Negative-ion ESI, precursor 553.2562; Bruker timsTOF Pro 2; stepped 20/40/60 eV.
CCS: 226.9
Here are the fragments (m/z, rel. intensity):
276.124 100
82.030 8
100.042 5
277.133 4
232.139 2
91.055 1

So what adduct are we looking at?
[2M-H]-
Neutral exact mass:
277.1314
Composition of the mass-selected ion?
C30H37N2O8-
Annotate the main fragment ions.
276.124 C15H18NO4-, 100.042 C4H6NO2-, 82.030 C4H4NO-
Which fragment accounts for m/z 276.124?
C15H18NO4-
Molecular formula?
C15H19NO4
What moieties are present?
carboxylic acid; amide; benzene ring
Propose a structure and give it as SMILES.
CCOC1CC1C(=O)NCCc1ccc(C(=O)O)cc1
